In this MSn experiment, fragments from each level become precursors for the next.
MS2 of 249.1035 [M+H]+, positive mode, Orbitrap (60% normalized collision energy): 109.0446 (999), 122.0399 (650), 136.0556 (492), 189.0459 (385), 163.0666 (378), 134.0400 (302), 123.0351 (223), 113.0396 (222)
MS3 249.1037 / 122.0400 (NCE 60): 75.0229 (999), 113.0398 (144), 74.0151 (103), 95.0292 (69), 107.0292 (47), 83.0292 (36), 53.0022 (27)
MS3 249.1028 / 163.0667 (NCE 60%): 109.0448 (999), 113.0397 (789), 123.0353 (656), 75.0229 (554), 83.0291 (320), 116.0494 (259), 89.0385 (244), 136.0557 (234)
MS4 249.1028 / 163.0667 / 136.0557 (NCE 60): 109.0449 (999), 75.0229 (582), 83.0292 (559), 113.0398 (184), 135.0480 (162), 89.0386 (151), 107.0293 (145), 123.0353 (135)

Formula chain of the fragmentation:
C13H14FN2O2+, minus C4H6O2 gives C9H8FN2+, minus CHN gives C8H7FN+
Q: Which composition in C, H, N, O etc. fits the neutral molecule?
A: C13H13FN2O2
Q: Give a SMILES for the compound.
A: CC(C)c1c(C(=O)O)cnn1-c1ccc(F)cc1
